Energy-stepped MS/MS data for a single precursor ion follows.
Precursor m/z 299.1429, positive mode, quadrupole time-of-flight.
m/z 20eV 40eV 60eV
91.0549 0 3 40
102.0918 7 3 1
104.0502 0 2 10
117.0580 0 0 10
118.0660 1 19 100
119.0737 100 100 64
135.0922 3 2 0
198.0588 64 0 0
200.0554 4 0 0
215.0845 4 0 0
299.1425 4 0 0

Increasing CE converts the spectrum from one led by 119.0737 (C8H9N+) to one led by 118.0660 (C8H8N+).
adduct: [M+H]+
fragments: 198.0588 C9H12NO2S+, 119.0737 C8H9N+, 118.0660 C8H8N+, 117.0580 C8H7N+, 91.0549 C7H7+
formula: C14H22N2O3S
smiles: CCC(C)C(=O)NC(C)c1ccccc1NS(C)(=O)=O
